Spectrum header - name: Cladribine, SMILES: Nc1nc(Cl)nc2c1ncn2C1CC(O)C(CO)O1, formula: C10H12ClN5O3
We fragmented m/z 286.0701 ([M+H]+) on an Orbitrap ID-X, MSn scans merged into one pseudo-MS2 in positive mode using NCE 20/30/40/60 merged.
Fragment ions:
45.0335	2	C2H5O+
68.0242	3
80.0242	10
92.0242	6
99.0438	3	C5H7O2+
107.0351	23
117.0544	7	C5H9O3+
134.0460	59	C5H4N5+
135.0300	3
152.0566	9
170.0227	100	C5H5ClN5+
